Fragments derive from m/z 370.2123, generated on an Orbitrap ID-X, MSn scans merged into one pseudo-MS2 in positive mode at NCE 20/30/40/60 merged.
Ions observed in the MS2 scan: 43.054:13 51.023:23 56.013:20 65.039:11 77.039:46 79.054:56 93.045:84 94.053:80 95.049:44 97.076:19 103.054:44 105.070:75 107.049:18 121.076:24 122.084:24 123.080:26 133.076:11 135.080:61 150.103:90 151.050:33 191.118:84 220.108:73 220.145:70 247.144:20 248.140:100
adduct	[M+H]+
formula	C21H27N3O3
smiles	Cc1ccc(C)c(OCC(=O)N2CCC3CCC32c2nnc(C(C)C)o2)c1
